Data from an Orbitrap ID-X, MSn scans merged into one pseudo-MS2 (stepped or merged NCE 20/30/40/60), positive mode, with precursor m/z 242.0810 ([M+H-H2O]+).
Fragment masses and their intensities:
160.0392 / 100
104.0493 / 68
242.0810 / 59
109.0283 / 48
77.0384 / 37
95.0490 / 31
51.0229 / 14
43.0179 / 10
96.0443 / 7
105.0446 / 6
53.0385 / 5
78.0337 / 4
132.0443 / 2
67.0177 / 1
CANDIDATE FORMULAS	C14H13NO4 (-0.7 ppm), C7H13N7O2S (-3.3 ppm), C8H14N5O3P (+3.3 ppm), C9H13F4NO3 (+4.4 ppm), C8H19Cl2N3O2 (-4.4 ppm); 11 CHNOPSFCl formulas within 5 ppm
FORMULA	C14H13NO4
FRAGMENTS	160.0392 C9H6NO2+; 109.0283 C6H5O2+; 104.0493 C7H6N+; 95.0490 C6H7O+; 77.0384 C6H5+
DIAGNOSTIC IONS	77.0384 = phenyl
RDBE	9
SMILES	Cc1cccc(C(=O)O)c1NC(=O)c1ccoc1C
